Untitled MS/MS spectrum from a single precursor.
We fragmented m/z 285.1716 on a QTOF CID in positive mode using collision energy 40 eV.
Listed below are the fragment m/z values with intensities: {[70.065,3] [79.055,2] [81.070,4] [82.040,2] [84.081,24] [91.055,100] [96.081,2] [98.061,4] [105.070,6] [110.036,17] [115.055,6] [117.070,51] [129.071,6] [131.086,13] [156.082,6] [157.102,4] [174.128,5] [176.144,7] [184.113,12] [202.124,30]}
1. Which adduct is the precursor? [M+H]+
2. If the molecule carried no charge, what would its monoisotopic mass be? 284.1637
3. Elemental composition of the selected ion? C16H21N4O+
4. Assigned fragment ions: 202.124 C13H16NO+; 117.070 C9H9+; 110.036 C4H4N3O+; 91.055 C7H7+; 84.081 C5H10N+
5. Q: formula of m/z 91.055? C7H7+
6. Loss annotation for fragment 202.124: C3H5N3
7. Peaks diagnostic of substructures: 91.055 = benzyl/tropylium; 84.081 = tetrahydropyridinium (piperidine type)
8. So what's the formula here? C16H20N4O
9. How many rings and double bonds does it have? 9
10. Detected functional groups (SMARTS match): urea, benzene ring, piperidine, pyrazole
11. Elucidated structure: O=C(Nc1cn[nH]c1)N1CCCCC1Cc1ccccc1
